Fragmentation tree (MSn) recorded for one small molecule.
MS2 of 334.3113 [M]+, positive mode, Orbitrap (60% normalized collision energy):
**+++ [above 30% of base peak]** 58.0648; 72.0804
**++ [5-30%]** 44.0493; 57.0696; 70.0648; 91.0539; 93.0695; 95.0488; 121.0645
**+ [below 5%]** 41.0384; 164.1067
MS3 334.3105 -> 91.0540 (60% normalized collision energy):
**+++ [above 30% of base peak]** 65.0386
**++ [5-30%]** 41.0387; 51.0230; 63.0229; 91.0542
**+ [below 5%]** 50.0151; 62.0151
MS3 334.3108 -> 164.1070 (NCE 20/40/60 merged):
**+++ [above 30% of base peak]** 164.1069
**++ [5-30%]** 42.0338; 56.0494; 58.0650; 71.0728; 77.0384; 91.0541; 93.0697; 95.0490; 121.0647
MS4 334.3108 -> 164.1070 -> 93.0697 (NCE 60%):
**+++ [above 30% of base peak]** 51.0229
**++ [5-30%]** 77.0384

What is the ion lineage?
C22H40NO+ -(C15H33NO)-> C7H7+
C22H40NO+ -(C12H26)-> C10H14NO+ -(C3H5NO)-> C7H9+
Question: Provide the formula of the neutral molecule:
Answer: C22H40NO+
Question: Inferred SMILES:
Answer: CCCCCCCCCCCC[N+](C)(C)CCOc1ccccc1
Question: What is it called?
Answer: Domiphen
